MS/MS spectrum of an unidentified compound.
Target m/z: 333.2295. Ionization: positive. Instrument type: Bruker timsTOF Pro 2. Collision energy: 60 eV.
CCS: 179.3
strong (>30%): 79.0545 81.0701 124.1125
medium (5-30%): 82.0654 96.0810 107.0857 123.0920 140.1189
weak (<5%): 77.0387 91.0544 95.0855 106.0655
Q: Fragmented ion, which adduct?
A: [M+H]+
Q: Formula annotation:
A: C18H28N4O2
Q: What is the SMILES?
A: Cc1nc(CC2CCCN(C(=O)C3CC4CCCCC4N3)C2)no1
Q: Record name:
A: 2-{3-[(5-methyl-1,2,4-oxadiazol-3-yl)methyl]piperidine-1-carbonyl}-octahydro-1H-indole
